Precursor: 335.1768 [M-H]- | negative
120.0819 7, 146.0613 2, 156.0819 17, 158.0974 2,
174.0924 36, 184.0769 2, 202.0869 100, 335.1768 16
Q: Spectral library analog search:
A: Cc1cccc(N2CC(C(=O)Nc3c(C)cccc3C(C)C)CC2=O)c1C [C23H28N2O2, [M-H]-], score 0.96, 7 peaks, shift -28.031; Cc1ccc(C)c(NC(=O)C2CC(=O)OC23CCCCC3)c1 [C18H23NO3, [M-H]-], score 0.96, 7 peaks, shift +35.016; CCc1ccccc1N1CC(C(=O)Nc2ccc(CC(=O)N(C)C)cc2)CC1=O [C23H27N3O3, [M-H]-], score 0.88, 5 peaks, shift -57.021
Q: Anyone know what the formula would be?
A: C21H24N2O2
Q: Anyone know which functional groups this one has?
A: amide; lactam; benzene ring
Q: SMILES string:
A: Cc1ccc(NC(=O)C2CC(=O)N(c3ccc(C)cc3C)C2)c(C)c1
Q: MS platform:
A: Orbitrap ID-X
Q: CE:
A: merged NCE 20/30/60
